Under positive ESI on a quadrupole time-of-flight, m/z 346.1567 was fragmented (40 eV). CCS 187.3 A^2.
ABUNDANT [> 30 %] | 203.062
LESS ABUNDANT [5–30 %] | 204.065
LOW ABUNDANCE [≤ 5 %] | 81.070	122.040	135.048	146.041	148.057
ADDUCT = [M+H]+
FORMULA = C18H20FN3O3
FRAGMENTS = 203.062 C11H8FN2O+; 146.041 C9H5FN+
SMILES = Cc1cn(-c2ccc(F)cc2)nc1C(=O)NC1CCC(C(=O)O)CC1
NAME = 4-[1-(4-fluorophenyl)-4-methyl-1H-pyrazole-3-amido]cyclohexane-1-carboxylic acid
